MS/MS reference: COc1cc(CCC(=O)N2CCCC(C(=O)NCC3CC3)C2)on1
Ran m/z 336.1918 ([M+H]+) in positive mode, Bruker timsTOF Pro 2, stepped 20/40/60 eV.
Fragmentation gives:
84.081 <55> 112.076 <95> 126.055 <15> 154.050 <8> 183.150 <11> 237.124 <12> 265.119 <38> 336.192 <100>
CCS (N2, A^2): 174.7
